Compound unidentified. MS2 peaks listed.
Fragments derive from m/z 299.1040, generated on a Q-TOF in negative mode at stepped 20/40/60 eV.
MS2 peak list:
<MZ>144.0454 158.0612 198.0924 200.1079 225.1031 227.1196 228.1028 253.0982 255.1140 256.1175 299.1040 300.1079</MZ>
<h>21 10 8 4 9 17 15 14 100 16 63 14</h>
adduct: [M-H]-
neutral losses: CO2 (carbon dioxide) to 255.1140, CH2O2 (formic acid (or H2O + CO)) to 253.0982
formula: C16H16N2O4
smiles: O=C(O)C1CCCCN1C(=O)c1cccc(-c2cnco2)c1
